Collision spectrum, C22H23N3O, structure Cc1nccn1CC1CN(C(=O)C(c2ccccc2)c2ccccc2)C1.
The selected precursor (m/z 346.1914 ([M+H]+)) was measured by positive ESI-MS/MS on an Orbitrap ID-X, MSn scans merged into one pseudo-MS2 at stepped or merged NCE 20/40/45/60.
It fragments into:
high (above 30% of base peak) | 152.0619 165.0697 [C13H9+] 167.0854 [C13H11+] 346.1908 [C22H24N3O+]
mid (5-30%) | 70.0648 [C4H8N+] 83.0601 [C4H7N2+] 123.0914 [C7H11N2+] 128.0619 150.0462 152.1180 [C8H14N3+] 163.0541 166.0775 [C13H10+]
